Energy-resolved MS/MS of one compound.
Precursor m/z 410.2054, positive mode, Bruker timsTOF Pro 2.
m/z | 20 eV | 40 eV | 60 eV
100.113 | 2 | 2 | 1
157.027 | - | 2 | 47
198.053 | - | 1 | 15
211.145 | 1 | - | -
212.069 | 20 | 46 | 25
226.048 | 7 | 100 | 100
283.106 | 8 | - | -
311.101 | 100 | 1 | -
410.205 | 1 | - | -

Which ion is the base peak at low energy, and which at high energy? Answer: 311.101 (C15H14F3N2O2+) and 226.048 (C11H7F3NO+), respectively.
Question: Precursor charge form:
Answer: [M+H]+
Question: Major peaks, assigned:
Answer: 311.101 C15H14F3N2O2+; 226.048 C11H7F3NO+; 198.053 C10H7F3N+
Question: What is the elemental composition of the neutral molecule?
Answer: C21H26F3N3O2
Question: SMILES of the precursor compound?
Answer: CCN(CC(=O)N1CCCCCC1)C(=O)c1cc2cc(C(F)(F)F)ccc2n1C
Question: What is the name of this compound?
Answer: N-[2-(azepan-1-yl)-2-oxoethyl]-N-ethyl-1-methyl-5-(trifluoromethyl)-1H-indole-2-carboxamide
